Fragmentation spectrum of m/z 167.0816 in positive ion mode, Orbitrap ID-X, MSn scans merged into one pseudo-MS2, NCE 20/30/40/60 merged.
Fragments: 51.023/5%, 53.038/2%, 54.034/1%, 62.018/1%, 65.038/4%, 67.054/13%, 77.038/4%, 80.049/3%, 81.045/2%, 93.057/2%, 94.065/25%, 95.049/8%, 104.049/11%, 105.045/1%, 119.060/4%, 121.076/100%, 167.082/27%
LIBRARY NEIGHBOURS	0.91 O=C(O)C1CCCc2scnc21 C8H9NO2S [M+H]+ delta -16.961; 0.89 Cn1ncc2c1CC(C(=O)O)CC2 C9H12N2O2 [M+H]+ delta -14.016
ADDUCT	[M+H]+
FORMULA	C8H10N2O2
SMILES	OC(=O)C1CCCc2[nH]cnc21
